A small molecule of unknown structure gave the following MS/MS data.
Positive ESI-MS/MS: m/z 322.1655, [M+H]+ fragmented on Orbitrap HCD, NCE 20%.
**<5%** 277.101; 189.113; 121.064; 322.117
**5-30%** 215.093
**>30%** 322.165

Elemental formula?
C18H19N5O
Suggested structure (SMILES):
c1c(-c2ccncc2)nn(C)c1CNC(=O)Nc1ccccc1C
